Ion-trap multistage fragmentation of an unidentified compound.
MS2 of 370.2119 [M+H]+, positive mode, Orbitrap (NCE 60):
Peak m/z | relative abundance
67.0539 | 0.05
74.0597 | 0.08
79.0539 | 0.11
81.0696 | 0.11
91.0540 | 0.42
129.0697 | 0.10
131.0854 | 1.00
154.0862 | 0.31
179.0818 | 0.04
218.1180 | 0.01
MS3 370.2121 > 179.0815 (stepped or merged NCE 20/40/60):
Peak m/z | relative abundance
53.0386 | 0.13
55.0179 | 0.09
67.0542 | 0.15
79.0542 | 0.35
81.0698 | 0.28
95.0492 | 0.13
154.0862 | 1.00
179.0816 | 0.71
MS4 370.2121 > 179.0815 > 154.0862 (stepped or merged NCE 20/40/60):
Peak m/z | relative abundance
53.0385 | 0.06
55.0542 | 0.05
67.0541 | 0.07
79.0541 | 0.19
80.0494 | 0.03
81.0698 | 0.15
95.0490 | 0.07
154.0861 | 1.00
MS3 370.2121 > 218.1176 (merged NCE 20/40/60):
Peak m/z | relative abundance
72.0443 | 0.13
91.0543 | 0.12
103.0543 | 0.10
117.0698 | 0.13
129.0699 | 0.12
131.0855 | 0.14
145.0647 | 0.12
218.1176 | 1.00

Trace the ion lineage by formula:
C21H28N3O3+ -(C12H17NO)-> C9H11N2O2+
C21H28N3O3+ -(C8H12N2O)-> C13H16NO2+
Predicted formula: C21H27N3O3
Structure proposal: O=C(NCc1noc2c1CCCC2)N1CCOC(CCc2ccccc2)C1
